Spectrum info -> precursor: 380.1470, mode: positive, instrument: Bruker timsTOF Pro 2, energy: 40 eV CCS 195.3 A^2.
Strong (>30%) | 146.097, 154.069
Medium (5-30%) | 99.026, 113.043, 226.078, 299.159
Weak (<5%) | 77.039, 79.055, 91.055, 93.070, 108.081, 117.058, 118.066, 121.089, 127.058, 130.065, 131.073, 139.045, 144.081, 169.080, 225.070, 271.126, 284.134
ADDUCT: [M+H]+
PRECURSOR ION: C18H26N3O2S2+
FRAGMENTS: 169.080 C8H13N2S+, 154.069 C8H12NS+, 146.097 C10H12N+, 131.073 C9H9N+, 118.066 C8H8N+
FORMULA: C18H25N3O2S2
RDBE: 8
SMILES: CN1CCCc2ccc(S(=O)(=O)NCc3nc(C(C)(C)C)cs3)cc21
